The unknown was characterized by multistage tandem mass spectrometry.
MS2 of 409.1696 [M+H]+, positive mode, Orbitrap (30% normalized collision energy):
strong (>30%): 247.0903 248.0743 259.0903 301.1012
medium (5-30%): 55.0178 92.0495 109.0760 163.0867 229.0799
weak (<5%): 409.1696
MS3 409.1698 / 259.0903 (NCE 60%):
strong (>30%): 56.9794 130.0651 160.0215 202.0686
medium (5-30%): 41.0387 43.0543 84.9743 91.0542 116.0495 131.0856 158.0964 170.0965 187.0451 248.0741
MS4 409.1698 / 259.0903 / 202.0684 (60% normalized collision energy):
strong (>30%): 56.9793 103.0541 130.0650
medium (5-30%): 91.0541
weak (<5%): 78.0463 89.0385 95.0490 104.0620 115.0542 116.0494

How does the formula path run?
C22H25N4O2S+, minus C8H10N2O gives C14H15N2OS+, minus C2H3NO gives C12H12NS+
Question: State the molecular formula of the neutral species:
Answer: C22H24N4O2S
Question: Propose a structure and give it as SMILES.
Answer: CC(C)c1ccc(-c2nc(C(=O)NCCC(=O)NCc3cccnc3)cs2)cc1
